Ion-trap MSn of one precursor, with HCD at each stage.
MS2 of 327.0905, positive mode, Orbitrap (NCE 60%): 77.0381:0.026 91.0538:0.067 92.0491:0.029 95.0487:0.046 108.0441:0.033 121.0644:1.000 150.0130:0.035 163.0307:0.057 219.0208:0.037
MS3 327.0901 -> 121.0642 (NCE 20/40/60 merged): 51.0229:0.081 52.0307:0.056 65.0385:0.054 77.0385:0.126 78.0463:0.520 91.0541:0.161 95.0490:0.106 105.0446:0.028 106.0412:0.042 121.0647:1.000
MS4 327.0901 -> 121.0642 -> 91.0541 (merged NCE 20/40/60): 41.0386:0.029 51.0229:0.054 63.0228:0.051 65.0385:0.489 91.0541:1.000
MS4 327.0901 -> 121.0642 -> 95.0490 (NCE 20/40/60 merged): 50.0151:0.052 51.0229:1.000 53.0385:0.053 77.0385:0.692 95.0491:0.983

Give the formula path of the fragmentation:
C16H15N4O2S+ -(C8H6N4OS)-> C8H9O+ -(CH2O)-> C7H7+
C16H15N4O2S+ -(C8H6N4OS)-> C8H9O+ -(C2H2)-> C6H7O+
{"adduct": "[M+H]+", "formula": "C16H14N4O2S", "smiles": "COc1ccc(Cc2nn3c(-c4ccoc4C)nnc3s2)cc1"}
